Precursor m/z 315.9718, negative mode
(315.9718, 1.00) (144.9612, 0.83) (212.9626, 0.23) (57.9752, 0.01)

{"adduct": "[M-H]-", "candidate_formulas": "C11H9Cl2N3O2S (-0.6 ppm), C9H4F5NO4S (+3.0 ppm), C12H10Cl2NO3P (+4.9 ppm); 30 CHNOPSFCl formulas within 5 ppm", "formula": "C11H9Cl2N3O2S", "smiles": "COCc1nnc(NC(=O)c2c(Cl)cccc2Cl)s1", "instrument": "Orbitrap ID-X, MSn scans merged into one pseudo-MS2", "collision_energy": "merged NCE 20/30/40/60"}
